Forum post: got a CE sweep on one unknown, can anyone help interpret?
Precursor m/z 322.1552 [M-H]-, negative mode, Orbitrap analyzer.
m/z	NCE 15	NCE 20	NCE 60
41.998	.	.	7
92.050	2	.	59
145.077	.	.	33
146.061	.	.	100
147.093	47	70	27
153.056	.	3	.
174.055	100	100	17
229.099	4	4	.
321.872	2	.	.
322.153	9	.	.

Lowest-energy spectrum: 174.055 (C10H8NO2-) on top. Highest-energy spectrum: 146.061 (C9H8NO-) on top.
- Main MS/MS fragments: 174.055 C10H8NO2-, 147.093 C9H11N2-, 146.061 C9H8NO-, 145.077 C9H9N2-, 92.050 C6H6N-
- What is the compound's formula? C19H21N3O2
- What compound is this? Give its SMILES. CC(=NNC(=O)CCC(=O)Nc1ccccc1)c1ccc(C)cc1
